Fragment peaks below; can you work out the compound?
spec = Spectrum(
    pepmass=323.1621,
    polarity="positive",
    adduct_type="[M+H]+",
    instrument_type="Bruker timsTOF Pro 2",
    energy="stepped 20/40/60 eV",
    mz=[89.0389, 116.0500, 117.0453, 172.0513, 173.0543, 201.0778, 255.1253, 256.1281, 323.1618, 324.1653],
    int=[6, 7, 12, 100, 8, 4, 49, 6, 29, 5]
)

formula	C17H18N6O
name	1-(2-phenyl-2H-1,2,3-triazole-4-carbonyl)-3-(1H-pyrazol-1-yl)piperidine
smiles	O=C(c1cnn(-c2ccccc2)n1)N1CCCC(n2cccn2)C1
